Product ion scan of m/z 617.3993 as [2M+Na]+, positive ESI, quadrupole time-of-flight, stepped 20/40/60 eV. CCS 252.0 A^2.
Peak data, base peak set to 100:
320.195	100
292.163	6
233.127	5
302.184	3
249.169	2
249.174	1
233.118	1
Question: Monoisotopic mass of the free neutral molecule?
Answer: 297.2052
Question: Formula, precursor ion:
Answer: C30H54N6NaO6+
Question: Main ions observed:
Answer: 320.195 C15H27N3NaO3+, 302.184 C15H25N3NaO2+, 292.163 C13H23N3NaO3+, 233.127 C11H18N2NaO2+
Question: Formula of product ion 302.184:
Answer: C15H25N3NaO2+
Question: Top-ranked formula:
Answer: C15H27N3O3
Question: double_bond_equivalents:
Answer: 4
Question: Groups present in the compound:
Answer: amide; tertiary amine; morpholine
Question: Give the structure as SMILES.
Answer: CC(C)NC(=O)CCNC(=O)C1(N2CCOCC2)CCC1
